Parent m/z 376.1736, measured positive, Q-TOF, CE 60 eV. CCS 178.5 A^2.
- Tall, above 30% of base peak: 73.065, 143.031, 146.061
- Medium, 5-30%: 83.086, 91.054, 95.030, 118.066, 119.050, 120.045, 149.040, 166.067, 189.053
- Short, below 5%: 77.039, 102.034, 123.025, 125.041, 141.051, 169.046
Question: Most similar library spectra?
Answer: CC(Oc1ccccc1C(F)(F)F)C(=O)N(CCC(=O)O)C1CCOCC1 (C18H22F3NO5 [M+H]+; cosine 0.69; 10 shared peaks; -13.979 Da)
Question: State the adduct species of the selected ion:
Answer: [M+H]+
Question: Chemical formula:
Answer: C18H24F3NO4
Question: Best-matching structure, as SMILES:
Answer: COC(=O)C(C)(C)C(C)(C)NC(=O)C(C)Oc1ccccc1C(F)(F)F
